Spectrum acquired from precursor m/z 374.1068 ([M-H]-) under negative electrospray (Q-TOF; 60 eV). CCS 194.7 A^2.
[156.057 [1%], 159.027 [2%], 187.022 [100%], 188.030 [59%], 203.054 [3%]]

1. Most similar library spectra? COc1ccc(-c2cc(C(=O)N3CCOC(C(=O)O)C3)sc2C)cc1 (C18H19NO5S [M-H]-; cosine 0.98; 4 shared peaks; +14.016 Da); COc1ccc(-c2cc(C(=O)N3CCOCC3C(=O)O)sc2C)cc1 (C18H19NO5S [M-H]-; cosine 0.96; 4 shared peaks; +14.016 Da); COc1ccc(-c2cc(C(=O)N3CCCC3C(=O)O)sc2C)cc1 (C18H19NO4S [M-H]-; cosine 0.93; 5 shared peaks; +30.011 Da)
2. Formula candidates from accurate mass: C19H21NO5S (+0.1 ppm), C14H28Cl2NO4P (+2.1 ppm), C15H14F5N5O (+5.9 ppm), C18H22N3O2PS (-7.9 ppm), C25H14FN3 (-8.3 ppm); 107 CHNOPSFCl formulas within 10 ppm
3. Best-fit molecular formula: C19H21NO5S
4. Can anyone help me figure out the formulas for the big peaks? 203.054 C12H11OS-; 188.030 C11H8OS-; 187.022 C11H7OS-
5. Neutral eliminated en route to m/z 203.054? C7H9NO4
6. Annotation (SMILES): COc1ccc(-c2cc(C(=O)N3CC(C)OC(C(=O)O)C3)sc2C)cc1
